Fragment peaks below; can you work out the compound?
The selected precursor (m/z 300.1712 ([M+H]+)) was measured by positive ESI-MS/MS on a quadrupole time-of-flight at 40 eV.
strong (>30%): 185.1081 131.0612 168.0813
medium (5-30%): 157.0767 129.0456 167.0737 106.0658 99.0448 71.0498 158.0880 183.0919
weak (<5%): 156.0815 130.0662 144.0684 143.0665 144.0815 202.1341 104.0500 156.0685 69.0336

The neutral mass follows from [M+H]+ as 300.1712 - 1.0073 = 299.1639 Da.
Only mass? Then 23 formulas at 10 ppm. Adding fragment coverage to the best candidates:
C8H23FN7O2P +1.5 ppm, 70%
C17H21N3O2 +1.8 ppm, 96%
C15H26NO3P -3.7 ppm, 47%
C9H25N5O4S +4.0 ppm, 69%
C10H18FN9O +7.0 ppm, 86%
Checked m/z 99.0448 again - fits C5H7O2+ under C17H21N3O2, nothing fits under C10H18FN9O.
Taking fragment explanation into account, C17H21N3O2 ranks highest (+1.8 ppm; RDBE 9).
Key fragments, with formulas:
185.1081 C12H13N2+, loss of C5H9NO2
168.0813 C12H10N+, loss of C5H12N2O2
157.0767 C10H9N2+, loss of C7H13NO2
131.0612 C8H7N2+, loss of C9H15NO2
129.0456 C8H5N2+, loss of C9H17NO2
Here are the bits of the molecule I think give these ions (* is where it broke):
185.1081 *C1CCN(c2ccccc2C#N)CC1
ID: N#Cc1ccccc1N1CCC(NC(=O)C2CCOC2)CC1  FORMULA: C17H21N3O2
